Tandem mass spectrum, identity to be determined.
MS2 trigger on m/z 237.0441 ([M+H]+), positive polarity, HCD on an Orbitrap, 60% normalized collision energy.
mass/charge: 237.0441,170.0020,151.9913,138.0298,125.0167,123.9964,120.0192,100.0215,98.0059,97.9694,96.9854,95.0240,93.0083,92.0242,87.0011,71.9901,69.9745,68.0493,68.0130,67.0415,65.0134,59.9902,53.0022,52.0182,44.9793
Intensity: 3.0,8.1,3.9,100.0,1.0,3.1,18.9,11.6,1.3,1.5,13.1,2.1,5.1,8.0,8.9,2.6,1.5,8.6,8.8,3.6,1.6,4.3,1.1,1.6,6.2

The [M+H]+ assignment implies a neutral mass of 237.0441 - 1.0073 = 236.0368 Da.
Within 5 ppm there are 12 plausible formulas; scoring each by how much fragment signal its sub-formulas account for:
C9H8N4O2S +0.1 ppm, 100%
C8H10ClFN2O3 +1.8 ppm, 21%
C7H10FN2O4P +2.5 ppm, 14%
C6H6F2N4O4 +4.7 ppm, 65%
C6H9FN4O3S -4.7 ppm, 90%
Chosen: C9H8N4O2S. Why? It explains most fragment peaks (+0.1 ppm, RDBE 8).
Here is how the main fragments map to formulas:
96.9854 C3HN2S+, loss of C6H8N2O2
93.0083 C4HN2O+, loss of C5H8N2OS
87.0011 C2H3N2S+, loss of C7H6N2O2
Fragment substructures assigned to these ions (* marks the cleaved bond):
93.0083 *C(=O)c1cn(*)cn1
87.0011 *c1nsc(*)n1
Correct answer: n1cn(-c2nc(C3CC3)ns2)cc1C(=O)O with formula C9H8N4O2S
